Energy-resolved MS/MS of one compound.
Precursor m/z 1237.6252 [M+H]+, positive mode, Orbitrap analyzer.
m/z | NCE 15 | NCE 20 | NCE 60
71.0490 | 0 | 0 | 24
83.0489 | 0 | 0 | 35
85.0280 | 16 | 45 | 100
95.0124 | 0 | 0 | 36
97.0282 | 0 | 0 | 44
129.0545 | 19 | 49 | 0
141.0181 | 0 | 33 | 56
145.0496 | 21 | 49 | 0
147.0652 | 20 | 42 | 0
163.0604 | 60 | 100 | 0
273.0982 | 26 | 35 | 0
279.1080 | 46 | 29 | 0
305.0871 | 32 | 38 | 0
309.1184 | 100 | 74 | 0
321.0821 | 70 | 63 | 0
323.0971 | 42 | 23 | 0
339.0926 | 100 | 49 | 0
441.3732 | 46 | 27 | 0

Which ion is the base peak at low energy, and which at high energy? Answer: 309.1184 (C12H21O9+) and 85.0280 (C4H5O2+), respectively.
Q: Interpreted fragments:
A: 441.3732 C30H49O2+, 323.0971 C12H19O10+, 321.0821 C12H17O10+, 309.1184 C12H21O9+, 305.0871 C12H17O9+, 279.1080 C11H19O8+, 273.0982 C12H17O7+, 163.0604 C6H11O5+
Q: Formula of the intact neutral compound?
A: C59H96O27
Q: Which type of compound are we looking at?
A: Prenol lipids / Terpene glycosides
Q: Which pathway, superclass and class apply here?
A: Terpenoids / Triterpenoids
Q: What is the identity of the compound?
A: Primulic acid 2
Q: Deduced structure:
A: CC1OC(OC2C(OC3C(O)C(C(=O)O)OC(OC4CCC5(C)C(CCC6(C)C5CCC57OCC8(CCC(C)(C)CC85)C(O)CC67C)C4(C)C)C3OC3OC(CO)C(OC4OCC(O)C(O)C4O)C(O)C3O)OC(CO)C(O)C2O)C(O)C(O)C1O
